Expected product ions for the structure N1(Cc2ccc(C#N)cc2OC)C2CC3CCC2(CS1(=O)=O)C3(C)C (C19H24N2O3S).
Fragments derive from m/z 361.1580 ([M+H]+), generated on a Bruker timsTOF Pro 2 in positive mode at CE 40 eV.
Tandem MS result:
{"mzs": [89.039, 91.055, 116.050, 118.065, 144.056, 146.061], "intensities": [9, 3, 93, 8, 6, 100], "ann": ["C7H5+", "C7H7+", "C8H6N+", "C8H8N+", "", "C9H8NO+"]}
Ion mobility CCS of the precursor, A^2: 181.6
